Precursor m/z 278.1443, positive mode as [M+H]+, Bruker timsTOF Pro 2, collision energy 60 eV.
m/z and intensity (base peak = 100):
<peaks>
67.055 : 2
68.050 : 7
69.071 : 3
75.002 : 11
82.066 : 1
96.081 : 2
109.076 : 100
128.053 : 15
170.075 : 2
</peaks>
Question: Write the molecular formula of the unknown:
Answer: C13H19N5S
Question: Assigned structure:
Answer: Cc1nc(CNc2nc(C3CCCC3)ns2)[nH]c1C
